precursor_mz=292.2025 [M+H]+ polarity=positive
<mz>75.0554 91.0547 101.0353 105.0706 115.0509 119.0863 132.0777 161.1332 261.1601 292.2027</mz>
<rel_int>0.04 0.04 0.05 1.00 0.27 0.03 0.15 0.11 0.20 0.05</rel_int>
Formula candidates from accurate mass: C16H25N3O2 (+1.9 ppm), C9H22FN9O (+7.2 ppm), C13H29N3O2S (-9.7 ppm); 8 CHNOPSFCl formulas within 10 ppm. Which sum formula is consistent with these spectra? C16H25N3O2. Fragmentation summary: 261.1601 C15H21N2O2+, 115.0509 C4H7N2O2+, 105.0706 C8H9+. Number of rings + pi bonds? 6. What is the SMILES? CCC(NCC(=O)NC(=O)NC)C(C)(C)c1ccccc1. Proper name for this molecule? 3-methyl-1-{2-[(2-methyl-2-phenylpentan-3-yl)amino]acetyl}urea. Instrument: Bruker timsTOF Pro 2. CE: 20 eV. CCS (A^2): 171.4.
